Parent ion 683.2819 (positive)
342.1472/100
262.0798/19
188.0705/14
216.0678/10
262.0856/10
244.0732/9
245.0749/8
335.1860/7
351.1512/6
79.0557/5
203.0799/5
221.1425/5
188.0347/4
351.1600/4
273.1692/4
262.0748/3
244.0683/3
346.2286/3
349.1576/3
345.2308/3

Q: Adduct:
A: [2M+H]+
Q: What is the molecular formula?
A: C18H19N3O4
Q: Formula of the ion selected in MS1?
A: C36H39N6O8+
Q: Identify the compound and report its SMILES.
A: Cc1c(C(=O)OCC2CC=CC2)nnn1-c1ccc2c(c1)OCCO2
Q: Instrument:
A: Bruker timsTOF Pro 2
Q: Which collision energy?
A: 20/40/60 eV combined
Q: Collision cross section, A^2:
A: 265.3
